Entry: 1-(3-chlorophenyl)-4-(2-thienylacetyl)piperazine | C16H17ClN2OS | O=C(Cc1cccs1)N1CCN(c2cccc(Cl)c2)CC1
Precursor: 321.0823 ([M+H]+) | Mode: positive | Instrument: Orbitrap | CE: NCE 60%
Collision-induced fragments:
44.0495	10	C2H6N+
53.0386	2	C4H5+
56.0495	2	C3H6N+
97.0105	100	C5H5S+
118.0651	3	C8H8N+
119.0729	15	C8H9N+
154.0417	48	C8H9ClN+
195.0683	4	C10H12ClN2+
197.0840	21	C10H14ClN2+
